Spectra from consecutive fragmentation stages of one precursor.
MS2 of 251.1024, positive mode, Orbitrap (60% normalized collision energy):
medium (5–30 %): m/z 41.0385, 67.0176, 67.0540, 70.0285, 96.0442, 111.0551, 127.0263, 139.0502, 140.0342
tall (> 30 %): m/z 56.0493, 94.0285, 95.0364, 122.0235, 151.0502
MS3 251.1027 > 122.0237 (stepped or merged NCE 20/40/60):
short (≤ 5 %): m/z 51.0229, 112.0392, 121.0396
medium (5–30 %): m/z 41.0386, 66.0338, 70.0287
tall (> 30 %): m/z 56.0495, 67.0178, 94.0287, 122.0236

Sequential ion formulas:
C12H15N2O4+ -(C6H11NO2)-> C6H4NO2+
ADDUCT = [M+H]+
FORMULA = C12H14N2O4
SMILES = O=C(NCC1(C(=O)O)CCC1)c1cc[nH]c(=O)c1
